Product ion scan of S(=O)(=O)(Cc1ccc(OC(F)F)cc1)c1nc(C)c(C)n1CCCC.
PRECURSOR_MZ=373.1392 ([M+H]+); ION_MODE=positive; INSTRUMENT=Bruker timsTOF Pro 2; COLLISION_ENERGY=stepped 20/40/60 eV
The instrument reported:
373.140(53)[C17H23F2N2O3S+] 309.179(92)
253.116(21) 241.171(10)
199.091(9) 186.116(8)
185.108(8) 157.047(88)[C8H7F2O+]
143.028(3)[C5H7N2OS+] 109.077(10)
107.050(100) 77.039(3)
